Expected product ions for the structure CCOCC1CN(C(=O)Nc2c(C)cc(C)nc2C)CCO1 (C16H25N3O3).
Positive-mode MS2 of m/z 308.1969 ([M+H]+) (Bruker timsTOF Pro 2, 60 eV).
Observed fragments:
77.040: 30
93.058: 36
94.066: 93
106.065: 22
107.074: 31
108.081: 70
118.066: 25
119.062: 71
120.069: 45
120.082: 26
133.077: 43
135.092: 452
147.056: 25
148.064: 37
162.080: 45
163.087: 999
